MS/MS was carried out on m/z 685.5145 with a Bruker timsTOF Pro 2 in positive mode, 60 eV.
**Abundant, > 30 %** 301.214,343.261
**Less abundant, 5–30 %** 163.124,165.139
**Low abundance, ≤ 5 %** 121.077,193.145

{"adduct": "[2M+H]+", "neutral_mass": "342.2532", "precursor_ion": "C38H61N12+", "fragments": "343.261 C19H31N6+, 301.214 C16H25N6+, 163.124 C10H15N2+", "formula": "C19H30N6", "groups": "tertiary amine, aniline nitrogen, pyridine", "smiles": "CC(C)N(C)c1ccc(CN2CCn3c(nnc3C(C)(C)C)C2)cn1"}
